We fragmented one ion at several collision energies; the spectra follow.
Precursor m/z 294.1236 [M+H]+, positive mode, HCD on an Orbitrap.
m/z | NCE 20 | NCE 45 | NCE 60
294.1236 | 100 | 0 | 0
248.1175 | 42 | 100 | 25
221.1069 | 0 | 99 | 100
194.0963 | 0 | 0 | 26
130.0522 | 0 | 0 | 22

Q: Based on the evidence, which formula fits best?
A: C17H15N3O2
Q: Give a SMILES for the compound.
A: O=C(O)C(Cc1ccccc1)Nc1ncnc2ccccc12
